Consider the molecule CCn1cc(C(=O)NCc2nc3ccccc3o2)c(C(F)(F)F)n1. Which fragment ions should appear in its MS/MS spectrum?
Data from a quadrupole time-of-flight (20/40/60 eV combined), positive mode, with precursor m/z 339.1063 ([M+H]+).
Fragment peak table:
87.005  57
132.045  136
143.006  83
163.012  820 (C5H2F3N2O+)
191.044  1000 (C7H6F3N2O+)
339.107  239 (C15H14F3N4O2+)
CCS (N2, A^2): 174.0
